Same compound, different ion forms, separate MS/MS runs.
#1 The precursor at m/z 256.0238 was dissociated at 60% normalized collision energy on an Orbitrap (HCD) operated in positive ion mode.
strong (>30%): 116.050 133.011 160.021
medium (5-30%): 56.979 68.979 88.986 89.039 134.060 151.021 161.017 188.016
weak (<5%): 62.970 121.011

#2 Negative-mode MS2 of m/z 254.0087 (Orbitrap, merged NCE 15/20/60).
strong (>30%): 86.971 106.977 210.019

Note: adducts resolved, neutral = 255.0165 from 256.0238 as [M+H]+, 255.0160 from 254.0087 as [M-H]-.
Question: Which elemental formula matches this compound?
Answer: C11H7F2NO2S
Question: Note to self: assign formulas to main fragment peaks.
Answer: from the [M+H]+ precursor, 188.016 C10H6NOS+; 160.021 C9H6NS+
Question: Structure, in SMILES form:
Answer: O=C(O)c1sc(-c2ccccc2)nc1C(F)F
Question: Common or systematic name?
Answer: 4-(difluoromethyl)-2-phenyl-1,3-thiazole-5-carboxylic acid
